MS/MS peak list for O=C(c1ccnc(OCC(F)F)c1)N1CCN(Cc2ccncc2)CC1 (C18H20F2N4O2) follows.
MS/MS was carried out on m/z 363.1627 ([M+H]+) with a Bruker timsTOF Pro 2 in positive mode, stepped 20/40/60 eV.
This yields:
mz: 363.164 80.049 186.037 158.042 284.121 229.079 255.094 83.029 131.031 98.084 106.065 133.076 320.121 92.049 93.057 94.065
rel_int: 100 38 32 17 13 13 11 6 5 4 4 4 4 3 3 2
annotation: [C18H21F2N4O2+] [C5H6N+] [C8H6F2NO2+] [C7H6F2NO+] [C13H16F2N3O2+] [C10H11F2N2O2+] [C12H13F2N2O2+] - - [C5H10N2+] [C7H8N+] [C8H9N2+] [C16H16F2N3O2+] [C6H6N+] - [C6H8N+]
CCS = 178.8
